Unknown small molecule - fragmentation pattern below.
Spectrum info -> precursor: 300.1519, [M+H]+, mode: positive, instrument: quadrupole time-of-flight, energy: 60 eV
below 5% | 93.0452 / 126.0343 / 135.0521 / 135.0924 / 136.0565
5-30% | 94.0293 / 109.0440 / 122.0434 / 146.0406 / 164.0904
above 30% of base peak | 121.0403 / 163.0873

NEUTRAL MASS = 299.1434
PRECURSOR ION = C17H19FN3O+
FRAGMENTS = 163.0873 C9H11N2O+, 121.0403 C6H5N2O+, 109.0440 C7H6F+
DIAGNOSTIC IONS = 109.0440 = fluorobenzyl
FORMULA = C17H18FN3O
RDBE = 10
SMILES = CC1CCn2ncc(C(=O)N3CCc4cc(F)ccc43)c2C1
